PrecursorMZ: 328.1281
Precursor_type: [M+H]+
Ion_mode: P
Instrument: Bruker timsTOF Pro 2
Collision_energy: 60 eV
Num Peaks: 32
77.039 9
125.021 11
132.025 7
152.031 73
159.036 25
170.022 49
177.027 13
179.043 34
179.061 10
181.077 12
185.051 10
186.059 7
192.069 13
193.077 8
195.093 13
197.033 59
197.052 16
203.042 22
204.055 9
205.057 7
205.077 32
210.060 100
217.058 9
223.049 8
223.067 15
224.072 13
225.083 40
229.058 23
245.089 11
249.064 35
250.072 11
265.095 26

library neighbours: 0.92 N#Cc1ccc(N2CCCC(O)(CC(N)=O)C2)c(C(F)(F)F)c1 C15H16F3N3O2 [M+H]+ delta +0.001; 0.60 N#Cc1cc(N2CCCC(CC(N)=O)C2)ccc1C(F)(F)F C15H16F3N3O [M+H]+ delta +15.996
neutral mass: 327.1195
candidate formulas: C11H26N3O2PS2 (+1.3 ppm), C15H16F3N3O2 (+4.2 ppm), C18H15F2N3O (+7.7 ppm), C11H23FN3O3PS (+8.1 ppm); 51 CHNOPSFCl formulas within 10 ppm
formula: C15H16F3N3O2
fragments: 265.095 C14H12F3N2+, 249.064 C13H8F3N2+, 229.058 C10H8F3N2O+, 224.072 C14H10NO2+, 210.060 C10H8F2N2O+, 203.042 C11H5F2N2+, 197.033 C9H4F3N2+, 170.022 C8H3F3N+
smiles: C1N(c2ccc(C(F)(F)F)c(C#N)c2)CCCC1(O)CC(N)=O
